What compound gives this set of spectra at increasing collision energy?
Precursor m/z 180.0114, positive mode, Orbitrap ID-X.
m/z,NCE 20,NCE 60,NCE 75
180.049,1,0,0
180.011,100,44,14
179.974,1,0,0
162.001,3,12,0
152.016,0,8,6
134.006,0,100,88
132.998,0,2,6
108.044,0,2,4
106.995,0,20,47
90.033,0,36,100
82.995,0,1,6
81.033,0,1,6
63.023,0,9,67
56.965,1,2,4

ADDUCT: [M+H]+
FORMULA: C8H5NO2S
SMILES: O=C(O)c1csc2cccnc12
NAME: thieno[3,2-b]pyridine-3-carboxylic acid
